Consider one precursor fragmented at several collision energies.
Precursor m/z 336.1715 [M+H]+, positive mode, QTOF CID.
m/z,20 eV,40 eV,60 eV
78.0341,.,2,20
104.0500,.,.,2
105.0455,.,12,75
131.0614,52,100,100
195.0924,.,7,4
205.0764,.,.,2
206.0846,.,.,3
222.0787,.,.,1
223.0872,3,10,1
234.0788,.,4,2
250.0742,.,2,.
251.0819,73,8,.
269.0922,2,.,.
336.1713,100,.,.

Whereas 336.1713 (C20H22N3O2+) is the most intense fragment under gentle conditions, 131.0614 (C8H7N2+) prevails under harsh ones.
Question: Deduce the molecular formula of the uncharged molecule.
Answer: C20H21N3O2
Question: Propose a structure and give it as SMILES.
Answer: CCN(C(=O)c1cccc(OCc2cn3ccccc3n2)c1)C1CC1
Question: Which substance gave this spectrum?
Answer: N-cyclopropyl-N-ethyl-3-({imidazo[1,2-a]pyridin-2-yl}methoxy)benzamide
